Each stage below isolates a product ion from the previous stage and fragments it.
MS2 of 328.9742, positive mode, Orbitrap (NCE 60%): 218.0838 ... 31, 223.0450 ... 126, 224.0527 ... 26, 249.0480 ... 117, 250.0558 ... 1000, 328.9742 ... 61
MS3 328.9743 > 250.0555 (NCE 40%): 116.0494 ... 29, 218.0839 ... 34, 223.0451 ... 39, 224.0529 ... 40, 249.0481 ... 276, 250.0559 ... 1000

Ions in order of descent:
C15H10BrN2S+ -(Br)-> C15H10N2S+
1. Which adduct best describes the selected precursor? [M+H]+
2. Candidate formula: C15H9BrN2S
3. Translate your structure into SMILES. c1cccc2c1sc1nc(-c3ccc(Br)cc3)cn12
